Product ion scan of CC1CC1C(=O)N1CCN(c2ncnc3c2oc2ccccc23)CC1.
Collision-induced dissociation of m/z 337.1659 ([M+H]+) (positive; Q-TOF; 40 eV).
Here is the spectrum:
strong (>30%): 152.108 [C9H14NO+] 212.083 [C12H10N3O+] 255.125 [C14H15N4O+]
medium (5-30%): 71.061 81.070 83.049 [C5H7O+] 110.097 [C7H12N+] 122.061 [C7H8NO+] 171.056 [C10H7N2O+] 185.071 186.067 [C10H8N3O+] 337.166 [C19H21N4O2+]
